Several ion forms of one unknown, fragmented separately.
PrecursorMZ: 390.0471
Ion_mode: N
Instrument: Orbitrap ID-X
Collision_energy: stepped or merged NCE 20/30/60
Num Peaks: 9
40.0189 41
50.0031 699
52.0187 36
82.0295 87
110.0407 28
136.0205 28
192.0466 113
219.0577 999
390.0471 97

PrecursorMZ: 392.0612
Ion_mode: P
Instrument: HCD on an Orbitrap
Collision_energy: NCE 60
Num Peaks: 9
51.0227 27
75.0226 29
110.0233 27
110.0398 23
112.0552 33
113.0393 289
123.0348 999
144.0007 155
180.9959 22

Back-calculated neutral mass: 391.0544 from 390.0471 as [M-H]-; 391.0539 from 392.0612 as [M+H]+.
FORMULA: C18H12ClF2N3O3
FRAGMENTS: from the [M-H]- precursor, 219.0577 C11H8FN2O2-
SMILES: COc1cc(=O)n(-c2ccc(F)cc2)nc1C(=O)Nc1ccc(F)c(Cl)c1
